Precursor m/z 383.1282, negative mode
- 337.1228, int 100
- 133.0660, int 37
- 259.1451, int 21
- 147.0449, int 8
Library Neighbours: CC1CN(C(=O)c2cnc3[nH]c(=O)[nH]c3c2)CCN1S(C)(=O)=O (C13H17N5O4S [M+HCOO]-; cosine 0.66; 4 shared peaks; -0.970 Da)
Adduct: [M+HCOO]-
Formula: C16H22N2O4S
Name: N-(1-methanesulfonylpiperidin-4-yl)-3,4-dihydro-2H-1-benzopyran-3-carboxamide
Smiles: CS(=O)(=O)N1CCC(NC(=O)C2COc3ccccc3C2)CC1
Instrument: Bruker timsTOF Pro 2
Collision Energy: 20/40/60 eV combined
Ccs: 188.7
